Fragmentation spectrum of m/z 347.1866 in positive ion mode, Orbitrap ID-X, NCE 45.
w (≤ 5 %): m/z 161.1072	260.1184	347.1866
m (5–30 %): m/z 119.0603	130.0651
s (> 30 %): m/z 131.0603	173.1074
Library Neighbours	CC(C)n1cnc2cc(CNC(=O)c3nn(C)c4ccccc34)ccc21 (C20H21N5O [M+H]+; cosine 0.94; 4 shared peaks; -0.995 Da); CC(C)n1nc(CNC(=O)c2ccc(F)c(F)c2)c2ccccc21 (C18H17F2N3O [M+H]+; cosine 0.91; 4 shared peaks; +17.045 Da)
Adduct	[M+H]+
Neutral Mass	346.1794
Formula	C21H22N4O
Diagnostic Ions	130.0651 = indolylmethyl (quinolinium)
Smiles	CC(C)n1cnc2cc(CNC(=O)Cc3c[nH]c4ccccc34)ccc21
Name	2-(1H-INDOL-3-YL)-N-{[1-(PROPAN-2-YL)-1H-1,3-BENZODIAZOL-5-YL]METHYL}ACETAMIDE
